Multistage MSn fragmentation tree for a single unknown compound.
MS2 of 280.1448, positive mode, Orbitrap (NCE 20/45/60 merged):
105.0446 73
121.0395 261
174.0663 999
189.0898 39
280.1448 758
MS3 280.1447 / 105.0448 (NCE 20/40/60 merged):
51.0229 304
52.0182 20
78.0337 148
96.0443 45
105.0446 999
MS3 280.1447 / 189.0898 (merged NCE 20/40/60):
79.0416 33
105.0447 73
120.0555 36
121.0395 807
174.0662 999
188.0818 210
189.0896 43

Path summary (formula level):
C17H18N3O+, minus C11H13NO gives C6H5N2+
C17H18N3O+, minus C7H7 gives C10H11N3O+
1. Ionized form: [M+H]+
2. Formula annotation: C17H17N3O
3. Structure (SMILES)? CCC(Cc1ccccc1)c1nc(-c2cccnc2)no1
